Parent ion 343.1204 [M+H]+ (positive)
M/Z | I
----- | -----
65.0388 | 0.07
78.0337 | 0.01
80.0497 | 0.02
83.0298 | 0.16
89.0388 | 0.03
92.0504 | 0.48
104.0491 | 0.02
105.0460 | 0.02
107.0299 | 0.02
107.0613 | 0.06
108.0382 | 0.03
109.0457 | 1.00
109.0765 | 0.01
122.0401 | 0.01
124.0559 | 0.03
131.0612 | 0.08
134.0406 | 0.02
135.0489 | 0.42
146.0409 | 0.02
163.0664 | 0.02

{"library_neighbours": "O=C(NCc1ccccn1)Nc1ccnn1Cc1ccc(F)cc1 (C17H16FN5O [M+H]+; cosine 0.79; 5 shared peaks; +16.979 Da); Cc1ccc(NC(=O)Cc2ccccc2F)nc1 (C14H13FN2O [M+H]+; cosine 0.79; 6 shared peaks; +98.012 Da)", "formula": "C17H15FN4O3", "fragments": "109.0457 C7H6F+", "name": "2-{3-[(4-fluorophenyl)methyl]-5-oxo-4,5-dihydro-1,2,4-oxadiazol-4-yl}-N-[(pyridin-2-yl)methyl]acetamide", "smiles": "O=C(Cn1c(Cc2ccc(F)cc2)noc1=O)NCc1ccccn1", "instrument": "Bruker timsTOF Pro 2", "collision_energy": "60 eV", "ccs": "176.0"}
